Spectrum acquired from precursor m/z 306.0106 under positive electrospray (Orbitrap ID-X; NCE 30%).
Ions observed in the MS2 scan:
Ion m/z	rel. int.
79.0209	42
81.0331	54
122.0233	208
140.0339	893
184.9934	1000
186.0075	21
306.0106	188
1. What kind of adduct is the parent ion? [M+H]+
2. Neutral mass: 305.0026
3. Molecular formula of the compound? C13H8ClN3O2S
4. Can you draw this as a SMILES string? O=C(Nc1nc2c(Cl)cccc2s1)c1ccc[nH]c1=O
